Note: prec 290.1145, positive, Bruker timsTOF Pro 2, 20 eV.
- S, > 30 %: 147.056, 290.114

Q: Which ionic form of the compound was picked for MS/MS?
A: [M+H]+
Q: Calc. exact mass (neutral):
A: 289.1063
Q: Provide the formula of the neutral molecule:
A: C14H15N3O4
Q: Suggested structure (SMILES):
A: CC(C)C(NC(=O)c1cc(-c2cccnc2)on1)C(=O)O
